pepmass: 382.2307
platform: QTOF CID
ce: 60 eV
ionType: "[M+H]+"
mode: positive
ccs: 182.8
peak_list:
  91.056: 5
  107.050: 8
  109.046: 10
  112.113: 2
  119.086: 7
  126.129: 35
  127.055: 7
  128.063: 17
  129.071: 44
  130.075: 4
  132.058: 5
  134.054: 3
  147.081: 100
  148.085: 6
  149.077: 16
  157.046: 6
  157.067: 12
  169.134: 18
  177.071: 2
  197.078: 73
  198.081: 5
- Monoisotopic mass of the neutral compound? 381.2228
- Molecular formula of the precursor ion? C20H30F2N3O2+
- Formula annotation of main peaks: 197.078 C11H11F2O+; 169.134 C9H17N2O+; 157.046 C8H7F2O+; 126.129 C8H16N+
- Formula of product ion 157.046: C8H7F2O+
- Which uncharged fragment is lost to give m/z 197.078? C9H19N3O
- State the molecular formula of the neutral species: C20H29F2N3O2
- Calc. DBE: 7
- What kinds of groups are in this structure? tertiary amine; urea; benzene ring; piperidine
- Structure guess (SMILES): C1Cc2cc(OC(F)F)ccc2C(NC(=O)NCCC2CCN(C)CC2)C1
